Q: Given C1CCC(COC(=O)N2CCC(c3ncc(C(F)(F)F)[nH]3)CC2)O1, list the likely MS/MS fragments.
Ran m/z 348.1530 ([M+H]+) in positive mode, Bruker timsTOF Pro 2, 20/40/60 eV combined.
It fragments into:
big peaks (above 30% of base peak): [203.0803 [C9H10F3N2+] / 246.0862]
mid-size peaks (5-30%): [183.0739 / 348.1539 [C15H21F3N3O3+]]
small peaks (below 5%): [155.0427 / 168.0503 / 175.0489 [C7H6F3N2+] / 187.0487 [C8H6F3N2+]]
Collision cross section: 170.2
